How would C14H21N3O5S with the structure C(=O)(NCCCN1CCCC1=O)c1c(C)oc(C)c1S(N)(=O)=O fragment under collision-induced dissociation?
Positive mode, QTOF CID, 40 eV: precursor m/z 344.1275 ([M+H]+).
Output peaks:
S, over 30%: 98.0604 126.0918 202.0174
M, 5 to 30%: 110.0603 137.0244 138.0313 139.0393 204.0156
W, up to 5%: 70.0649 123.0448 125.1080 165.9959 184.0067
